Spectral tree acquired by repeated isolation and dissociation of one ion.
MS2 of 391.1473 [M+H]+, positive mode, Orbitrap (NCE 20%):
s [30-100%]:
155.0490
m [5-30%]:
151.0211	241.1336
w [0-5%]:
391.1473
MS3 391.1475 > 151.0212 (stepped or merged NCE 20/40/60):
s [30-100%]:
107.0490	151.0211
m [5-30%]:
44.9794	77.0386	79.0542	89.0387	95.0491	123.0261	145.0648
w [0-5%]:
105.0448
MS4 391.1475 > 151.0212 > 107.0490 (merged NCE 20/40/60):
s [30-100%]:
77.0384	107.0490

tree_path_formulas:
C23H23N2O2S+ -(C15H16N2O)-> C8H7OS+ -(CS)-> C7H7O+
formula: C23H22N2O2S
smiles: O=C(c1cccc2ccccc12)N1CCN(C(=O)C2CC2c2cccs2)CC1
